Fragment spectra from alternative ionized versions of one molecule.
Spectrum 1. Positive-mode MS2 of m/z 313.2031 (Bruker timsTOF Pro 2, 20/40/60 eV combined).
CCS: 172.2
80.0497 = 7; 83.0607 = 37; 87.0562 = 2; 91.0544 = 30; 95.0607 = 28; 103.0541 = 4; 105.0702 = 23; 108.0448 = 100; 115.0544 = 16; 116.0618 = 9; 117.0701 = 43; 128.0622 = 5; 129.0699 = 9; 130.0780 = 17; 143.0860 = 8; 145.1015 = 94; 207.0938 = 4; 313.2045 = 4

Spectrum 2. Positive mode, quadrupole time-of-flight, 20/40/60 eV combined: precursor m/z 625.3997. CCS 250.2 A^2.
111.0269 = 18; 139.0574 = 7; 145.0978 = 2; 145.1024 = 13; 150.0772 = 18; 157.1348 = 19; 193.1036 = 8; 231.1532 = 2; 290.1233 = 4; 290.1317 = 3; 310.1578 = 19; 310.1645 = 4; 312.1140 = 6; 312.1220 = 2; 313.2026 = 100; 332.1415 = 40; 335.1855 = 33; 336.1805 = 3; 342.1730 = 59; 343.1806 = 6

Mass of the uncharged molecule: 312.1958 from 313.2031 as [M+H]+; 312.1962 from 625.3997 as [2M+H]+.
{"formula": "C18H24N4O", "fragments": "from the [M+H]+ precursor, 145.1015 C11H13+; 117.0701 C9H9+; 108.0448 C6H6NO+; 91.0544 C7H7+; 83.0607 C4H7N2+", "smiles": "CN(Cc1cnn(C)c1)C(=O)NC1CCCCc2ccccc21"}
